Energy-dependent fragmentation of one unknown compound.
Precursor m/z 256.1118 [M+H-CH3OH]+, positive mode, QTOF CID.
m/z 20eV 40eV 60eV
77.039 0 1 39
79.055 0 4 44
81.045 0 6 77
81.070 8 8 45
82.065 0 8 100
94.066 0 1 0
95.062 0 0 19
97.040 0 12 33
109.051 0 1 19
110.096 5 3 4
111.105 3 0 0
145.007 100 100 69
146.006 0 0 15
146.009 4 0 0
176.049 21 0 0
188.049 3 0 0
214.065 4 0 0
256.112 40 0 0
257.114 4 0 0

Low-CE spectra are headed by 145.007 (C4H5N2O2S+); high-CE spectra are headed by 82.065 (C5H8N+).
What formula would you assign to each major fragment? 176.049 C5H10N3O2S+; 145.007 C4H5N2O2S+; 82.065 C5H8N+; 81.070 C6H9+; 81.045 C4H5N2+; 79.055 C6H7+; 77.039 C6H5+
Neutral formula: C12H21N3O3S
Structure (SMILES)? COC1CCC(N(C)S(=O)(=O)c2cnn(C)c2)CC1
